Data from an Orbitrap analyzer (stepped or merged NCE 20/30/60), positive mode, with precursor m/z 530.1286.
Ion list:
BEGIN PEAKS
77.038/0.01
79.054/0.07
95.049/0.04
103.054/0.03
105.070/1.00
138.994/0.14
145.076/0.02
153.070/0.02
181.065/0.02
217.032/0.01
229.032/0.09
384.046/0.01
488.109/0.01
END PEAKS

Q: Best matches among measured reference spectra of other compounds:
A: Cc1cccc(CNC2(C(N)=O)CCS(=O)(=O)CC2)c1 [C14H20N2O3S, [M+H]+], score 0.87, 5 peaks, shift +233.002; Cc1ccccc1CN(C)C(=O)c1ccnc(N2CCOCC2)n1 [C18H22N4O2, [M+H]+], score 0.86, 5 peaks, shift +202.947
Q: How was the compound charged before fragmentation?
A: [M+H]+
Q: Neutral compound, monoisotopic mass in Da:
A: 529.1227
Q: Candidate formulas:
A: C21H34Cl2NO6PS (-1.6 ppm), C29H24ClN3O3S (-2.6 ppm), C20H17F6N9S (-3.5 ppm), C16H32ClNO14S (-3.6 ppm); 268 CHNOPSFCl formulas within 5 ppm
Q: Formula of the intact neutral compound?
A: C29H24ClN3O3S
Q: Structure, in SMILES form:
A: Cc1ccc(CN(Cc2ccc(-c3ccccc3S(=O)(=O)NC#N)cc2)C(=O)c2ccccc2Cl)cc1
